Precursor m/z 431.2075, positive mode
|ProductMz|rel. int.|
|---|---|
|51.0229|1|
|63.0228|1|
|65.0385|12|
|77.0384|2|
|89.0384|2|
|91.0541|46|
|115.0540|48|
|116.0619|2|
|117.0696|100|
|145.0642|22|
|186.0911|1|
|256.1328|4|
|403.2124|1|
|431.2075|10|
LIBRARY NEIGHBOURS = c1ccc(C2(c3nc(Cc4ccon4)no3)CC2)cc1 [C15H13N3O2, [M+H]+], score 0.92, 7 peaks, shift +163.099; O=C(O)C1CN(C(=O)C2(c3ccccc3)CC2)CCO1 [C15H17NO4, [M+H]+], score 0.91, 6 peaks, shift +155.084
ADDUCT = [M+H]+
CANDIDATE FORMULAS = C25H26N4O3 (-0.6 ppm), C12H25F3N10O4 (-2.3 ppm), C22H32F2O4S (+3.0 ppm); 69 CHNOPSFCl formulas within 5 ppm
FORMULA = C25H26N4O3
FRAGMENTS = 145.0642 C10H9O+; 117.0696 C9H9+; 115.0540 C9H7+; 91.0541 C7H7+; 65.0385 C5H5+
GROUPS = amide, benzene ring, piperidine
NAME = N-(4-{5-[1-(1-PHENYLCYCLOPROPANECARBONYL)PIPERIDIN-4-YL]-1,2,4-OXADIAZOL-3-YL}PHENYL)ACETAMIDE
SMILES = CC(=O)Nc1ccc(-c2noc(C3CCN(C(=O)C4(c5ccccc5)CC4)CC3)n2)cc1
INSTRUMENT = Orbitrap ID-X, MSn scans merged into one pseudo-MS2
COLLISION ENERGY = NCE 20/30/40/60 merged
